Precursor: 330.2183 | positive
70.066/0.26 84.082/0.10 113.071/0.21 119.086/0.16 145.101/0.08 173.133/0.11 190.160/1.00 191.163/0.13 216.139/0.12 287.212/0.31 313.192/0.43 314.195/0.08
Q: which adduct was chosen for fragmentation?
[M+H]+
What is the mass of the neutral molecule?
329.2103
Which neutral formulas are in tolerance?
C14H30F3N3S (-0.7 ppm), C11H29ClFN7O (+1.2 ppm), C19H27N3O2 (+2.1 ppm); 19 CHNOPSFCl formulas within 10 ppm
Formula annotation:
C19H27N3O2
Which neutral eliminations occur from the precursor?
H3N (ammonia) to 313.192, CHNO (isocyanic acid) to 287.212
SMILES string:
Cc1cc(C)cc(C2CCN(C(=O)C3CCCN3C(N)=O)CC2)c1
Which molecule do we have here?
(2S)-2-[4-(3,5-dimethylphenyl)piperidine-1-carbonyl]pyrrolidine-1-carboxamide
Instrument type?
Bruker timsTOF Pro 2
Collision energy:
stepped 20/40/60 eV
CCS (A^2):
190.1
